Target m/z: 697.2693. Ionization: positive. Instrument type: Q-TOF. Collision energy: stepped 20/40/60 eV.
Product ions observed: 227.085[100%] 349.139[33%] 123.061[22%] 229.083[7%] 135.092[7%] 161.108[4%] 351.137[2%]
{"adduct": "[2M+H]+", "neutral_mass": "348.1308", "formula": "C18H21FN2O2S", "fragments": "161.108 C10H13N2+", "smiles": "Cc1ccc(NC(C)c2ccccc2F)cc1N1CCCS1(=O)=O"}
